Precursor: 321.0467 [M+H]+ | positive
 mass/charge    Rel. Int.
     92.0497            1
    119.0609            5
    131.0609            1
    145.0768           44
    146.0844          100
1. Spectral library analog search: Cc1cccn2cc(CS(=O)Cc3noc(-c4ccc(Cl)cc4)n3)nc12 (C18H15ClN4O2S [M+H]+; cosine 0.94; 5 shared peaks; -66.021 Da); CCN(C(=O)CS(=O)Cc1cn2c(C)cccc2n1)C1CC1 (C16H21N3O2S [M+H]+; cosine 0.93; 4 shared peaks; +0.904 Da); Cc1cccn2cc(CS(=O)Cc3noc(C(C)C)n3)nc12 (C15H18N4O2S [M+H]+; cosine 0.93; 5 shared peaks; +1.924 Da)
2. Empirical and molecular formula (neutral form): C15H13ClN2O2S
3. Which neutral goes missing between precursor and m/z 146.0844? C6H4ClO2S
4. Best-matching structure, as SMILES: Cc1cccn2cc(CS(=O)(=O)c3cccc(Cl)c3)nc12
5. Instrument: Bruker timsTOF Pro 2
6. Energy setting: 40 eV
7. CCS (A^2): 171.8
